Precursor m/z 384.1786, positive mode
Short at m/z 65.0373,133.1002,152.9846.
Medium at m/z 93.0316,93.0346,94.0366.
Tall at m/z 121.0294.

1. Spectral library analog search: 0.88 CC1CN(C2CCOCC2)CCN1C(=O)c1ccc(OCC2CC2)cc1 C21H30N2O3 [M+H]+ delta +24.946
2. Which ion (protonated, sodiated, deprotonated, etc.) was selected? [M+Na]+
3. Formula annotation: C20H27NO5
4. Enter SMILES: O=C(O)CCN(C(=O)c1ccc(OC2CCCC2)cc1)C1CCOCC1
5. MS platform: Bruker timsTOF Pro 2
6. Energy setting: 60 eV
7. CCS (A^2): 206.3
